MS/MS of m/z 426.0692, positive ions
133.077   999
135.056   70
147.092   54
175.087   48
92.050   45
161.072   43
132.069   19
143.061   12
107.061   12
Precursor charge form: [M+H]+. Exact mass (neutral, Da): 425.0612. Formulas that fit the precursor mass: C16H11ClF3N7O2 (+1.0 ppm), C18H17ClFN3O4S (+1.6 ppm), C11H16F4N3O8P (+1.9 ppm), C12H9F6N9S (+3.2 ppm); 263 CHNOPSFCl formulas within 10 ppm. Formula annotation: C18H17ClFN3O4S. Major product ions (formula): 92.050 C6H6N+. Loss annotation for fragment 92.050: C12H12ClFN2O4S. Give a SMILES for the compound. CC(=O)Nc1cc(F)c(S(=O)(=O)N2c3ccccc3NC(=O)C2(C)C)cc1Cl. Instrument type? Bruker timsTOF Pro 2. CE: 60 eV. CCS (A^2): 178.6.
